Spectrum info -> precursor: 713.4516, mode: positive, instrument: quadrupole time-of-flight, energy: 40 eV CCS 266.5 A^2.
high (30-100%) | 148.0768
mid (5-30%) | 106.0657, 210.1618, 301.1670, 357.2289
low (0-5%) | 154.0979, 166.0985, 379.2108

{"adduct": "[2M+H]+", "neutral_mass": "356.2212", "formula": "C20H28N4O2", "smiles": "CC(=O)Nc1ccc(CNC(=O)c2cc(C(C)C)n(C(C)(C)C)n2)cc1"}
